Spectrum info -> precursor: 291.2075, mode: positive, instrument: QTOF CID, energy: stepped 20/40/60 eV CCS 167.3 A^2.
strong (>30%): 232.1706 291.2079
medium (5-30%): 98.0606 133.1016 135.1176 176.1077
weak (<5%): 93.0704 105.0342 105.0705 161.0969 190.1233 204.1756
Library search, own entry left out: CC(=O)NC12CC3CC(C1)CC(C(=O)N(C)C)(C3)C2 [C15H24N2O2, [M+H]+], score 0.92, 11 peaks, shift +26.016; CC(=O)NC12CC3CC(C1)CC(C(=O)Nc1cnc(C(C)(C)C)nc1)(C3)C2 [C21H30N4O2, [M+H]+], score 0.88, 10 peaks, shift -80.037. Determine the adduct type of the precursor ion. [M+H]+. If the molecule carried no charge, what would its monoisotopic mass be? 290.1994. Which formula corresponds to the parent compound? C17H26N2O2. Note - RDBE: 6. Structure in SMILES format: C1C2CC3CC1(NC(C)=O)CC(C(=O)N1CCCC1)(C3)C2.
